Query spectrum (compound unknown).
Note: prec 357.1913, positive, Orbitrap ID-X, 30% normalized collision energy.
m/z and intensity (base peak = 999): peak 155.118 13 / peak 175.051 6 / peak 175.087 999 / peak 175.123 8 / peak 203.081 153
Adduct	[M+H]+
Formula	C19H24N4O3
Groups	amide; lactam; benzene ring; piperidine; imidazole
Smiles	C12CN(C)C(=O)C1CCCN2C(=O)Cn1c(=O)n(CC)c2ccccc21
